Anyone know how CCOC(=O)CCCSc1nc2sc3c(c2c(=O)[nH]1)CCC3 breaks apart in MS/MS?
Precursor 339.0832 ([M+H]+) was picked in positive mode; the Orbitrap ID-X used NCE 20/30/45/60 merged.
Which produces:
43.0176 19 C2H3O+
45.0333 17 C2H5O+
69.0331 8 C4H5O+
87.0436 100 C4H7O2+
115.0750 86 C6H11O2+
141.0479 3
156.0714 6
157.0792 13
183.0589 3
225.0148 3 C9H9N2OS2+
293.0415 13 C13H13N2O2S2+
339.0828 25 C15H19N2O3S2+
